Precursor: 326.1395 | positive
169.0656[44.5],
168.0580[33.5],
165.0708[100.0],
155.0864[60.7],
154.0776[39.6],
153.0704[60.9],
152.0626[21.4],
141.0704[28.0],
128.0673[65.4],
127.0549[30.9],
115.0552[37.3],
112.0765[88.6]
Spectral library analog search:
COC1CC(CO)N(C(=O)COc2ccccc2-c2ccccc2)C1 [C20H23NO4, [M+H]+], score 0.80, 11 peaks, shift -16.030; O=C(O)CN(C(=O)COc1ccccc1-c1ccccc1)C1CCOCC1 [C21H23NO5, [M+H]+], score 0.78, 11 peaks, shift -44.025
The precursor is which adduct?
[M+H]+
Candidate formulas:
C14H22F3NO2S (-0.3 ppm), C19H19NO4 (+2.5 ppm), C17H21F2NOS (+3.2 ppm), C12H16FN7O3 (+7.3 ppm), C9H21Cl2N9 (+7.8 ppm); 44 CHNOPSFCl formulas within 10 ppm
Based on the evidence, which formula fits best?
C19H19NO4
Product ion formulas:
169.0656 C12H9O+, 165.0708 C13H9+, 155.0864 C12H11+, 153.0704 C12H9+, 112.0765 C6H10NO+
Connectivity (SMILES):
O=C(O)C1CCN(C(=O)COc2ccccc2-c2ccccc2)C1
MS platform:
Bruker timsTOF Pro 2
Energy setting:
60 eV
CCS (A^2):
176.1
